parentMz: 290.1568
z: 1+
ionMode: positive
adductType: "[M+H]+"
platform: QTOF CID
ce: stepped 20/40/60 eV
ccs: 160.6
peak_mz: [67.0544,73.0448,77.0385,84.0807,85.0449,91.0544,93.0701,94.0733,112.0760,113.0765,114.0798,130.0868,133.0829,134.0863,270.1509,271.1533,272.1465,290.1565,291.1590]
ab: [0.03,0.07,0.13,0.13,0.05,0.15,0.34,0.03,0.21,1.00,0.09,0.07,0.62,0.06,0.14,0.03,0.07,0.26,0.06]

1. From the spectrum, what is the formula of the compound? C14H21F2NO3
2. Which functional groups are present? carboxylic acid; amide; piperidine
3. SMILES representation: CC1(C(=O)N2CCCC(C(=O)O)C2)CCC(F)(F)CC1
4. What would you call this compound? 1-(4,4-difluoro-1-methylcyclohexanecarbonyl)piperidine-3-carboxylic acid
